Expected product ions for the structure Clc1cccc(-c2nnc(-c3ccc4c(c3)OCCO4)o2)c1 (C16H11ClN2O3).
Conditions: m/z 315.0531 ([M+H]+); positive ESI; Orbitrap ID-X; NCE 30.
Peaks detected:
45.0334[0.32];108.0567[0.31];121.0646[0.39];146.0599[0.82];180.9916[0.24];199.0029[0.07];208.0026[1.00];315.0528[0.37]
